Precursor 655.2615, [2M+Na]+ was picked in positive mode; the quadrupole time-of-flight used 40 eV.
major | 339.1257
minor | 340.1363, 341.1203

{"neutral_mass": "316.1358", "formula": "C16H20N4OS", "fragments": "339.1257 C16H20N4NaOS+"}
